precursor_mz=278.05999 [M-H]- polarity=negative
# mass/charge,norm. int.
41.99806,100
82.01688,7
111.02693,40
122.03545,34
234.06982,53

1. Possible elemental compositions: C15H9F4N (+0.6 ppm), C12H13N3O3S (-1.8 ppm), C20H9NO (-4.1 ppm); 21 CHNOPSFCl formulas within 5 ppm
2. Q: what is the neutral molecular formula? C12H13N3O3S
3. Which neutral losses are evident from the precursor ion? CO2 (carbon dioxide) to 234.06982
4. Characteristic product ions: 41.99806 = cyanate
5. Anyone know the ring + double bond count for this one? 8
6. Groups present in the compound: carboxylic acid; amide; thiophene; pyrazole
7. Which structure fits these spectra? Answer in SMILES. c1nn(CC(=O)O)cc1NC(=O)c1cc(C)c(C)s1
8. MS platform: Orbitrap ID-X
9. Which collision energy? NCE 30%
